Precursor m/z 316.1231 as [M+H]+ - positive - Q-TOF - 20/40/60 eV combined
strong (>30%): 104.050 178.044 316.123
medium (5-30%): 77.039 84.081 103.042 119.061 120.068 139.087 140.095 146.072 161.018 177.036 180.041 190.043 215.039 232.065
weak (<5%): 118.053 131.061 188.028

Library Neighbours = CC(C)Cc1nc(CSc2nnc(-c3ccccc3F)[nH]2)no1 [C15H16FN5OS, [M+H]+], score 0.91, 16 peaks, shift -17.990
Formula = C15H17N5OS
Smiles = CC(C)Cc1nc(CSc2nnc(-c3ccccc3)[nH]2)no1
Name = 5-(2-methylpropyl)-3-{[(5-phenyl-4H-1,2,4-triazol-3-yl)sulfanyl]methyl}-1,2,4-oxadiazole
